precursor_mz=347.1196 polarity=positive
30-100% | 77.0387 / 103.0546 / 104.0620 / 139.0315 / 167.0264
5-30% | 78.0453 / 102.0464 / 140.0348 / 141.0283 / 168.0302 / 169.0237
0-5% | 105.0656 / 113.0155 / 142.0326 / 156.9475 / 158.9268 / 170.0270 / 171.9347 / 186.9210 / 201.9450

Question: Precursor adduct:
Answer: [M+H]+
Question: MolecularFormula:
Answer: C15H23ClN2O3S
Question: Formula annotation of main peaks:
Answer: 167.0264 C9H8ClO+, 139.0315 C8H8Cl+, 104.0620 C8H8+, 103.0546 C8H7+, 77.0387 C6H5+
Question: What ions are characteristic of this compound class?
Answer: 77.0387 = phenyl
Question: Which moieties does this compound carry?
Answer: amide, sulfonamide, benzene ring, aryl chloride
Question: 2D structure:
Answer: CCN(CCCNC(=O)c1cc(C)c(C)cc1Cl)S(C)(=O)=O
Question: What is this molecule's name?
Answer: 2-chloro-N-[3-(N-ethylmethanesulfonamido)propyl]-4,5-dimethylbenzamide
Question: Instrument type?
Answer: Bruker timsTOF Pro 2
Question: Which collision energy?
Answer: 60 eV
Question: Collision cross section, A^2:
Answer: 174.1
